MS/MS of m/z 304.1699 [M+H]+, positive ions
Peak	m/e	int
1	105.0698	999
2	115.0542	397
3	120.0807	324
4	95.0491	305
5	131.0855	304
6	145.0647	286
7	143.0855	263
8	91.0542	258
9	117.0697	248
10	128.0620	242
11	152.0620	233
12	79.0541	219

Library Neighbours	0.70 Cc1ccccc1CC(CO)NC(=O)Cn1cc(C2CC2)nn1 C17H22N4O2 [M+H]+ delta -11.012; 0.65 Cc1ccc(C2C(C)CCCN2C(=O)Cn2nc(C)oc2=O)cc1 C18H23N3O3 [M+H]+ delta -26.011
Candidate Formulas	C21H21NO (+1.0 ppm), C9H24F2N5O2P (-3.1 ppm), C13H25N3O3S (+3.2 ppm); 9 CHNOPSFCl formulas within 5 ppm
Formula	C21H21NO
Fragments	145.0647 C10H9O+; 131.0855 C10H11+; 115.0542 C9H7+
Class	Piperidinones
Smiles	Cc1ccc(C=C2CNCC(=Cc3ccc(C)cc3)C2=O)cc1
Name	Ubiquitin Isopeptidase Inhibitor II, F6
Instrument	Orbitrap ID-X, MSn scans merged into one pseudo-MS2
Collision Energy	stepped or merged NCE 20/30/40/60
